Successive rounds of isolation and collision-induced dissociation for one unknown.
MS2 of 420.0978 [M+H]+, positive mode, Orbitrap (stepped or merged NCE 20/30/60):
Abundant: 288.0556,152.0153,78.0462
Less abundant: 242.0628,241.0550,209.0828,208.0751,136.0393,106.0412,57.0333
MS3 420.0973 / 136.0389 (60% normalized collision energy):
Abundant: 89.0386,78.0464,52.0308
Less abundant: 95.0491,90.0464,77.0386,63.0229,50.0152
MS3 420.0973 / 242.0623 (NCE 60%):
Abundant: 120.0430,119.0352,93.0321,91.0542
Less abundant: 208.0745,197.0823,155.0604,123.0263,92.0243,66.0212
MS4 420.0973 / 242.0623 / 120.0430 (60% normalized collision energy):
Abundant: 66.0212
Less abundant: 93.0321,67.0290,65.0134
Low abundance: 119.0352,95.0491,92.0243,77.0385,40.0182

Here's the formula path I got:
C17H18N5O6S+, minus C10H12N4O4S gives C7H6NO2+
{"formula": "C17H17N5O6S", "smiles": "S(Cc1ccc([N+](=O)[O-])cc1)c1ncnc2c1ncn2C1OC(CO)C(O)C1O"}
